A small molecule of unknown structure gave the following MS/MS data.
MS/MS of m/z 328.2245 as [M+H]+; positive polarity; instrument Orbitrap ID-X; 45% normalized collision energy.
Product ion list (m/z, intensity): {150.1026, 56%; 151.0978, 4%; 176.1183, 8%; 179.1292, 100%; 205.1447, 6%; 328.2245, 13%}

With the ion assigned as [M+H]+, the free molecule has mass 328.2245 - 1.0073 = 327.2172.
At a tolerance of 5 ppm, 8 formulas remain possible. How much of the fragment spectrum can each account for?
C17H25N7 +0.2 ppm, 100%
C19H28F3N -0.5 ppm, 0%
C14H26FN7O -3.2 ppm, 100%
C16H29N3O4 +4.3 ppm, 32%
Rather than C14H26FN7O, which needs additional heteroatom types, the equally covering C17H25N7 is selected (+0.2 ppm, RDBE 9).
Which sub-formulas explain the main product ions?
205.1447 C11H17N4+, loss of C6H9N3
179.1292 C9H15N4+, loss of C8H11N3
176.1183 C10H14N3+, loss of C7H12N4
151.0978 C7H11N4+, loss of C10H15N3
150.1026 C8H12N3+, loss of C9H14N4
Product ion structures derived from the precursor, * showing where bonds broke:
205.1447 *CCN(CC*)c1nc(C)cc(NCC)n1
176.1183 *CCN(CC*)c1ncc(CC)cn1
151.0978 *N(*)c1nc(C)cc(NCC)n1
The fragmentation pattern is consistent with CCNc1cc(C)nc(N2CCN(c3ncc(CC)cn3)CC2)n1, formula C17H25N7.
